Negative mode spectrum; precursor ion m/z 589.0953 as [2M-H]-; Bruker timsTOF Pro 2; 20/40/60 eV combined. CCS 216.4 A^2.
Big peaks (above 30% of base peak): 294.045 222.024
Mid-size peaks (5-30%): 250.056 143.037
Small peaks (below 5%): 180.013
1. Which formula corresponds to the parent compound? C13H13NO5S
2. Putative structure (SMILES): CS(=O)(=O)c1ccc(-c2cnc(CCC(=O)O)o2)cc1
